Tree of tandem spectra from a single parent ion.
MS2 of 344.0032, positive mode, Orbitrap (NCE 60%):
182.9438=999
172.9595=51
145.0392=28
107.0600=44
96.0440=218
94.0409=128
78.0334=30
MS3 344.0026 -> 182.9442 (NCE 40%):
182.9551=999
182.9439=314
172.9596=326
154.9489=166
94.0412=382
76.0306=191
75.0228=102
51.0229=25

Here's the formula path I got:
C15H11BrN3O2+ -(C8H7N3O)-> C7H4BrO+
Determine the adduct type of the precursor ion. [M+H]+. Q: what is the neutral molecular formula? C15H10BrN3O2. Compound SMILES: O=C(Nc1cc(-c2ccccn2)no1)c1ccccc1Br. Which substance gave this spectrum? 2-BROMO-N-[3-(PYRIDIN-2-YL)-1,2-OXAZOL-5-YL]BENZAMIDE.
